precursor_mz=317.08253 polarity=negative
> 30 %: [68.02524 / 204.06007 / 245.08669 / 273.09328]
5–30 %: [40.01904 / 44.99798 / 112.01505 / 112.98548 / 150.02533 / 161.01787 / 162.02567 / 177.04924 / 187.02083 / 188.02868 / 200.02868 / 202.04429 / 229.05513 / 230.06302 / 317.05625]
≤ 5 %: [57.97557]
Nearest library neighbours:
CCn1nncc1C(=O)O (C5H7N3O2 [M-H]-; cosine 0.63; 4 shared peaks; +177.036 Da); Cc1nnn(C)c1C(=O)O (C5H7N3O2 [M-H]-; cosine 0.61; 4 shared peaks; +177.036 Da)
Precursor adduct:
[M-H]-
Formula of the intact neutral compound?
C13H14N6O2S
Major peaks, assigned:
273.09328 C12H13N6S-, 204.06007 C10H10N3S-, 177.04924 C9H9N2S-, 112.01505 C3H2N3O2-, 68.02524 C2H2N3-
Assigned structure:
CCc1cc2c(NCCn3cc(C(=O)O)nn3)ncnc2s1
MS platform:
Orbitrap ID-X, MSn scans merged into one pseudo-MS2
CE:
NCE 15/20/40/60 merged
